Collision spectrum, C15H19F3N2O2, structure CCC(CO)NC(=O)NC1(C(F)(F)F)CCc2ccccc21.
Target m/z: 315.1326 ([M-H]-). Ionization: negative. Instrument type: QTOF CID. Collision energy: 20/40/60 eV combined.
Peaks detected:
strong (>30%): 114.056 [C5H8NO2-]
medium (5-30%): 68.997 [CF3-] 130.066 [C9H8N-] 245.130 [C14H17N2O2-] 315.133 [C15H18F3N2O2-]
Ion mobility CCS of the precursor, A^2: 168.1
